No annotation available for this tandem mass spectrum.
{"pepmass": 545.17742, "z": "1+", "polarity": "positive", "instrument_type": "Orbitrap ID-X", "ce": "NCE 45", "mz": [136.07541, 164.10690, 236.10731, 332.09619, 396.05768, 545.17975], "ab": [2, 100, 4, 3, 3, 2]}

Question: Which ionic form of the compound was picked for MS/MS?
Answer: [M+H]+
Question: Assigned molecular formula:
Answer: C27H33N2O6S2+
Question: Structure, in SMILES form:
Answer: CCN(CC)c1ccc(C(=C2C=CC(=[N+](CC)CC)C=C2)c2cc(S(=O)(=O)O)ccc2S(=O)(=O)O)cc1
